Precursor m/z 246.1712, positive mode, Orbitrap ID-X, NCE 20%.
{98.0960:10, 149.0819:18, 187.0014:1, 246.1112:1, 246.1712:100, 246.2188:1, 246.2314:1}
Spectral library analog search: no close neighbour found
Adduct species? [M+H]+
Formula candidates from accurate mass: C13H19N5 (-0.5 ppm), C12H23NO4 (+5.0 ppm)
Identify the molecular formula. C13H19N5
Give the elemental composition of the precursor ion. C13H20N5+
Contained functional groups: secondary amine; piperidine; pyrimidine
Deduced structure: CC1CCNCC1N(C)c1ncnc2[nH]ccc12
